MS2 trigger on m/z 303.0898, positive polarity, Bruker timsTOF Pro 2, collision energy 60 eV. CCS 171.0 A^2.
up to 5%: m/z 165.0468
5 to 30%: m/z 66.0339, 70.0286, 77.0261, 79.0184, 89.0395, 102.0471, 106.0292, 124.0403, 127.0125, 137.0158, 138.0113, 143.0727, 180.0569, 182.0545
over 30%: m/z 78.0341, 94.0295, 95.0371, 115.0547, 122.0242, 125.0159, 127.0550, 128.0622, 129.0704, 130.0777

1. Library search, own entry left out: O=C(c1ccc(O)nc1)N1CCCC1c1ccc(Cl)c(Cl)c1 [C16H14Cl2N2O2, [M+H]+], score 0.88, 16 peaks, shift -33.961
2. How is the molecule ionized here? [M+H]+
3. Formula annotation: C16H15ClN2O2
4. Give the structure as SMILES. O=C(c1ccc(O)nc1)N1CCCC1c1ccc(Cl)cc1
